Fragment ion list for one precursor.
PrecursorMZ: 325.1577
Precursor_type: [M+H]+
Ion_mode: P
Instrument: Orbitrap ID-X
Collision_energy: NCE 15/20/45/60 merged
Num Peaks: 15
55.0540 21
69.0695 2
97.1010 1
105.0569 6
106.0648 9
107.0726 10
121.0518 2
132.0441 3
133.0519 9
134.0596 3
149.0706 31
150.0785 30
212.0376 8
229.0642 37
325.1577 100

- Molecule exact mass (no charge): 324.1508
- Write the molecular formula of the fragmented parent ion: C16H25N2O3S+
- What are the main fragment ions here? 229.0642 C9H13N2O3S+; 150.0785 C8H10N2O+; 149.0706 C8H9N2O+
- Composition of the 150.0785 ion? C8H10N2O+
- Which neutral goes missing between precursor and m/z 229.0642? C7H12
- What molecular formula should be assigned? C16H24N2O3S
- Functional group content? amide, aniline nitrogen, sulfonamide, benzene ring
- Structure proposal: CN(c1ccc(C(=O)NC2CCCCCC2)cc1)S(C)(=O)=O
